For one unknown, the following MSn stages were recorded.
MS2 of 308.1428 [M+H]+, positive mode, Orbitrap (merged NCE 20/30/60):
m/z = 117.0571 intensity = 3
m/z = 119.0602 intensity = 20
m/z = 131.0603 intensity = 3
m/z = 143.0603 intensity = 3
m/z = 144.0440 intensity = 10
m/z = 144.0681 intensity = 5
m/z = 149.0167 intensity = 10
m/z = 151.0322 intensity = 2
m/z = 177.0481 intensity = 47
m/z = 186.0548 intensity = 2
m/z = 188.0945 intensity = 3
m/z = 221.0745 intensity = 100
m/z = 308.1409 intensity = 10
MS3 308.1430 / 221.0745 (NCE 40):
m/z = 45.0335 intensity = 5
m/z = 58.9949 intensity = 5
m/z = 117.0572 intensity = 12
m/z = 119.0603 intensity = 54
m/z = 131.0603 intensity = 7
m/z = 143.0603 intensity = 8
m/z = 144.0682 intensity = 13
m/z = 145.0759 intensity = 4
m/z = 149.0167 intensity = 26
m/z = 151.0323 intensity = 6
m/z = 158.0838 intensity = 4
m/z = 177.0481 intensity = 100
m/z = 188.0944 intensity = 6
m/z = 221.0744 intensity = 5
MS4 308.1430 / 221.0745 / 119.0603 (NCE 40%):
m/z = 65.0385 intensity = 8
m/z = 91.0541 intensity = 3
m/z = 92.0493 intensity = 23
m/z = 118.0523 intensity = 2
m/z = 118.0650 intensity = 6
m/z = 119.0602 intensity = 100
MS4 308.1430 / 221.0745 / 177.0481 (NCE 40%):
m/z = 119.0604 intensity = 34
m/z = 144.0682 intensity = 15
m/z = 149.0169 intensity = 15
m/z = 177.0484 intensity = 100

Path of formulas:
C15H22N3O2S+, minus C4H9NO gives C11H13N2OS+, minus C4H6OS gives C7H7N2+
C15H22N3O2S+, minus C4H9NO gives C11H13N2OS+, minus C2H4O gives C9H9N2S+
1. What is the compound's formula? C15H21N3O2S
2. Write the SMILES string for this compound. CCCC(=O)NC(=S)Nc1ccccc1N1CCOCC1
